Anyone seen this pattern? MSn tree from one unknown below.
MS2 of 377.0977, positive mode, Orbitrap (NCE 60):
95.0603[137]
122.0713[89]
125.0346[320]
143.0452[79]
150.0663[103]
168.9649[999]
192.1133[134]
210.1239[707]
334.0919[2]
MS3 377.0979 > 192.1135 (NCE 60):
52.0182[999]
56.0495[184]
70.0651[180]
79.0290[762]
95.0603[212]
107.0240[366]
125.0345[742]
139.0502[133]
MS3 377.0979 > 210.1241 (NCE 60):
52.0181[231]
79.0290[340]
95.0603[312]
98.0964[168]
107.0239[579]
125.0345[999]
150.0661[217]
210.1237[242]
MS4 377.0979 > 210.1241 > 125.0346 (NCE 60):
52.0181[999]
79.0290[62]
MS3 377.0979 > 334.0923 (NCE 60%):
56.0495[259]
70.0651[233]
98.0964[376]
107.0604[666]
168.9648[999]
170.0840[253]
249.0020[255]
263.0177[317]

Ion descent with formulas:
C17H22BrN4O+ -(C7H8BrN)-> C10H14N3O+
C17H22BrN4O+ -(CHNO)-> C16H21BrN3+
What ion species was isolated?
[M+H]+
Determine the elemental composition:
C17H21BrN4O
Q: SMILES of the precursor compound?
CCCN1CCn2cc(C(=O)NCc3ccc(Br)cc3)nc2C1
What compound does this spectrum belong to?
N-[(4-BROMOPHENYL)METHYL]-7-PROPYL-5H,6H,7H,8H-IMIDAZO[1,2-A]PYRAZINE-2-CARBOXAMIDE
